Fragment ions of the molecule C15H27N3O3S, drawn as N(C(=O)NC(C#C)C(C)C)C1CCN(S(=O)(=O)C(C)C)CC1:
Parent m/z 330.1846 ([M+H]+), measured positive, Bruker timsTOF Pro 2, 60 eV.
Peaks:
67.0541 (13); 68.0493 (16); 77.0386 (19); 79.0540 (31); 80.0494 (20); 81.0696 (8); 82.0651 (68); 84.0807 (100); 95.0610 (13); 100.0218 (22); 112.0217 (32); 130.0321 (22)
